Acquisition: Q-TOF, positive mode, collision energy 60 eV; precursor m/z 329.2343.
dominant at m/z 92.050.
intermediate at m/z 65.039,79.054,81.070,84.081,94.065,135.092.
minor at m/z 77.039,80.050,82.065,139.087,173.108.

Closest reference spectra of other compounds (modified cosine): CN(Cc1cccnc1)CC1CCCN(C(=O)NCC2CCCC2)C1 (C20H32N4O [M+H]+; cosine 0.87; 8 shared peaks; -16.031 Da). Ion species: [M+H]+. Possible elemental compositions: C19H28N4O (+2.2 ppm), C18H33ClN2O (-3.4 ppm), C13H30F2N4O3 (-4.8 ppm); 13 CHNOPSFCl formulas within 10 ppm. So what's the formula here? C19H28N4O. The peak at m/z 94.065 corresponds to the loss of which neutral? C13H21N3O. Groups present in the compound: tertiary amine, urea, pyridine, pyrrolidine. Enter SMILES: CN(Cc1cccnc1)CC1CCN(C(=O)NC2C=CCCC2)C1.
